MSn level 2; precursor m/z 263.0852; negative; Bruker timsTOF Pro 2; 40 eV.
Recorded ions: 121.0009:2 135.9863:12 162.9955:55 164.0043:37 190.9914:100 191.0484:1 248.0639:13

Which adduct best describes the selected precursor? [M-H]-. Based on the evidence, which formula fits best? C13H16N2O2S. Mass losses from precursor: CH3 (a methyl radical) to 248.0639. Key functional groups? amide, methoxy, benzene ring, thiazole. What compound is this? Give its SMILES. COc1ccc2nc(NC(=O)CC(C)C)sc2c1.
